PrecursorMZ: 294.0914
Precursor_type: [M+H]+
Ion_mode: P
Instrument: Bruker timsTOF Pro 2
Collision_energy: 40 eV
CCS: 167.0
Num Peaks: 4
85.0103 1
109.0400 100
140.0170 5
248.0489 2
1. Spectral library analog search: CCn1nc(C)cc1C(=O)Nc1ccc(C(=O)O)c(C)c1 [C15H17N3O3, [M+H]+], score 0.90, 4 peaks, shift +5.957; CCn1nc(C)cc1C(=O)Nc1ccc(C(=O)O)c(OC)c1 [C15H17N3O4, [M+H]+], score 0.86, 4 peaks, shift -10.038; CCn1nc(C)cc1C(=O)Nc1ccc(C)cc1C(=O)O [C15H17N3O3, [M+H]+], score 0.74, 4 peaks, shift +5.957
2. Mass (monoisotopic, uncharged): 293.0834
3. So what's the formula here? C13H15N3O3S
4. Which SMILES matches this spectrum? CCOC(=O)c1sc(NC(=O)c2ccn(C)n2)cc1C
